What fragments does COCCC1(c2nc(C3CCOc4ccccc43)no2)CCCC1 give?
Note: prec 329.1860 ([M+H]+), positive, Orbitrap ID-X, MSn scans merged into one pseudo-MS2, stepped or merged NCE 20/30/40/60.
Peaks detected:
133.0647 -- 100 "C9H9O+"
105.0697 -- 92 "C8H9+"
95.0854 -- 92 "C7H11+"
158.0600 -- 44 "C10H8NO+"
95.0490 -- 44 "C6H7O+"
67.0541 -- 41 "C5H7+"
329.1863 -- 40 "C19H25N2O3+"
130.0650 -- 39
